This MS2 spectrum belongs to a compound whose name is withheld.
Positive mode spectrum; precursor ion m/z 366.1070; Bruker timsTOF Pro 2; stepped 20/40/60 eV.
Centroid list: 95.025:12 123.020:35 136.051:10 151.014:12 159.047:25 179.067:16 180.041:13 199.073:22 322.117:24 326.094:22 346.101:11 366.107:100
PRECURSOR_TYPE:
[M+H]+
Calculated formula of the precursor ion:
C17H15F3N3O3+
What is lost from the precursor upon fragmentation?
CO2 (carbon dioxide) to 322.117
Chemical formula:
C17H14F3N3O3
Rings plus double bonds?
11
Which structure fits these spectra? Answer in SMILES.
O=C(O)c1cnc(C(=O)N2CCC(c3cccc(C(F)(F)F)c3)C2)cn1
Any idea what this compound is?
5-{3-[3-(trifluoromethyl)phenyl]pyrrolidine-1-carbonyl}pyrazine-2-carboxylic acid
